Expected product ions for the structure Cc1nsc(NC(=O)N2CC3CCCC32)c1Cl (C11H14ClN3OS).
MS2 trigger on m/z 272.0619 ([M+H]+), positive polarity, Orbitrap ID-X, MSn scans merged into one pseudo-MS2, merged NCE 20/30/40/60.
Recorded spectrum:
big peaks [30-100%]: m/z 81.0697; 89.9741; 148.9934; 174.9728; 272.0621
mid-size peaks [5-30%]: m/z 62.9632; 63.9948; 69.9746; 78.0104; 79.0540; 80.0493; 98.0964; 124.0757; 203.9994
small peaks [0-5%]: m/z 42.0339; 53.0384; 78.9403; 105.9512; 121.9825; 133.9462
